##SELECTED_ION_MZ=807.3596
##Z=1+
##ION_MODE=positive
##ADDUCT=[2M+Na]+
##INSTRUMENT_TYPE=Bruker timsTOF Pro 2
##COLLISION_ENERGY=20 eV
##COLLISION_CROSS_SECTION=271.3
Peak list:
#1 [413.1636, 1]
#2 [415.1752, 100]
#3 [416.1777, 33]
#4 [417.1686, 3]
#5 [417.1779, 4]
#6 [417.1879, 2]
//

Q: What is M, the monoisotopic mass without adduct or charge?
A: 392.1848
Q: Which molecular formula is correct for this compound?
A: C22H24N4O3
